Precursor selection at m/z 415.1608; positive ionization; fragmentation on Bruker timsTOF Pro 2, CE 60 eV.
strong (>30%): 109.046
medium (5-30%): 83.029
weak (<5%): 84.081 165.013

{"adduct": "[M+H]+", "formula": "C21H23FN4O2S", "precursor_ion": "C21H24FN4O2S+", "smiles": "CC(=O)NC1CCCN(C(=O)c2cc3c(C)nn(Cc4ccc(F)cc4)c3s2)C1"}
